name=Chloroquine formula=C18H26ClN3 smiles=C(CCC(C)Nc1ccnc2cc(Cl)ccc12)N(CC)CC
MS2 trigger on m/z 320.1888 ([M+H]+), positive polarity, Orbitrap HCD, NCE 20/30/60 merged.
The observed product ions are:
58.0651 8 C3H8N+
69.0697 11 C5H9+
86.0963 36 C5H12N+
142.1587 47 C9H20N+
179.0371 32 C9H8ClN2+
191.0371 20 C10H8ClN2+
247.0994 100 C14H16ClN2+
320.1886 44 C18H27ClN3+
